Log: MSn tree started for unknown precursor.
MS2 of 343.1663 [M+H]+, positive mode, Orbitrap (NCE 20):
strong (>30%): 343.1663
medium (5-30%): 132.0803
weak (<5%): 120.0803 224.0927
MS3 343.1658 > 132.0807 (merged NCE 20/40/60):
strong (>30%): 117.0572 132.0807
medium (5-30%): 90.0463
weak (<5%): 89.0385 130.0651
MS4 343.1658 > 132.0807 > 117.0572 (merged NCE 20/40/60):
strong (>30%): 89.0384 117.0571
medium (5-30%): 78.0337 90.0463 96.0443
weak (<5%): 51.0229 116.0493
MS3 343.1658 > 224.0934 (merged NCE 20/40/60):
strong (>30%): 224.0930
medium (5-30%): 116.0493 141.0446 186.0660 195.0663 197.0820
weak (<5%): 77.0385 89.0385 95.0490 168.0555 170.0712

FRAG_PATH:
C20H19N6+ -(C11H9N5)-> C9H10N+ -(CH3)-> C8H7N+
C20H19N6+ -(C8H9N)-> C12H10N5+
FORMULA	C20H18N6
SMILES	c1nn(-c2ccccc2)c2ncnc(N3CCC(c4ccccn4)C3)c12
